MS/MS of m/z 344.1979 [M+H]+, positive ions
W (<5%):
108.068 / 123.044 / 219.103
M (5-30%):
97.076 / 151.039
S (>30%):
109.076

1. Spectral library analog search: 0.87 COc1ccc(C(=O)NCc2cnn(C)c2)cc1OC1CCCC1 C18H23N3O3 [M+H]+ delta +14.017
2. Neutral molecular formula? C19H25N3O3
3. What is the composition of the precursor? C19H26N3O3+
4. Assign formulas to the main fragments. 151.039 C8H7O3+, 109.076 C6H9N2+, 97.076 C5H9N2+
5. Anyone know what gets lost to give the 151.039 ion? C11H19N3
6. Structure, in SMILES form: COc1ccc(C(=O)NCc2cnn(C)c2C)cc1OC1CCCC1
7. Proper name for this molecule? 3-(cyclopentyloxy)-N-[(1,5-dimethyl-1H-pyrazol-4-yl)methyl]-4-methoxybenzamide
8. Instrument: Bruker timsTOF Pro 2
9. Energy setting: 40 eV
10. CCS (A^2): 198.7
